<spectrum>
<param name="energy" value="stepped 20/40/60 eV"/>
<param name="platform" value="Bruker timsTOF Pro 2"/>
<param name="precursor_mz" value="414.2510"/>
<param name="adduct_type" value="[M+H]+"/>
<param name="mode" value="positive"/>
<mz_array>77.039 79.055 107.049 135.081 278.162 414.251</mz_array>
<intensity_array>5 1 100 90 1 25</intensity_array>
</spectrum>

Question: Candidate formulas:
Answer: C21H39Cl2F2N (+2.3 ppm), C22H31N5O3 (+2.5 ppm), C16H32N9O2P (+5.0 ppm), C20H30F3N5O (+8.4 ppm); 55 CHNOPSFCl formulas within 10 ppm
Question: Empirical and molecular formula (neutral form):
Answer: C22H31N5O3
Question: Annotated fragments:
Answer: 135.081 C9H11O+; 107.049 C7H7O+; 77.039 C6H5+
Question: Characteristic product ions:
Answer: 107.049 = hydroxybenzyl, 77.039 = phenyl
Question: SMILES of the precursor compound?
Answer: CCOc1ccc(CN2CCN(C(=O)Cn3nc4n(c3=O)CCCCC4)CC2)cc1
